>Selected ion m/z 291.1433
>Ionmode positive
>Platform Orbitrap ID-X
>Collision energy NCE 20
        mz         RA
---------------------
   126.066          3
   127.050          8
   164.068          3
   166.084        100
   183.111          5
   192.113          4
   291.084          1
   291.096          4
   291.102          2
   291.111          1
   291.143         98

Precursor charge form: [M+H]+. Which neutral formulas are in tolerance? C13H22O7 (-1.8 ppm), C9H18F4N4O2 (-1.9 ppm), C12H17F3N4O (+2.0 ppm), C11H22ClF3N2O (-4.3 ppm); 12 CHNOPSFCl formulas within 5 ppm. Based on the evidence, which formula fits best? C12H17F3N4O. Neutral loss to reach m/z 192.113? C2H4F3N. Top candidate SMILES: Cc1ncc(C(=O)NC2CCN(CC(F)(F)F)CC2)[nH]1. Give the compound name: 2-methyl-N-[1-(2,2,2-trifluoroethyl)piperidin-4-yl]-1H-imidazole-4-carboxamide.
